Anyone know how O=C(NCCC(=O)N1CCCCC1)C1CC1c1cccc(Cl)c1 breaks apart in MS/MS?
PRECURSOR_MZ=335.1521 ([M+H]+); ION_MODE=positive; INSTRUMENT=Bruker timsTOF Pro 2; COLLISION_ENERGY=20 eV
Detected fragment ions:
30-100%: 86.097,179.027,250.064,335.152 | 5-30%: 140.108,157.134,208.052 | 0-5%: 144.058
Collision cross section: 190.1
